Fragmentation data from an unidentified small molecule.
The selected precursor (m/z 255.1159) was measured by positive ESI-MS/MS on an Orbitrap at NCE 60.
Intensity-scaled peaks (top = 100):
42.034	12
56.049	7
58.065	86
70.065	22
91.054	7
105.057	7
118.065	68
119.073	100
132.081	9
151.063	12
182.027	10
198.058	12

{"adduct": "[M+H]+", "formula": "C12H18N2O2S", "smiles": "CN1CCN(c2ccc(S(C)(=O)=O)cc2)CC1"}
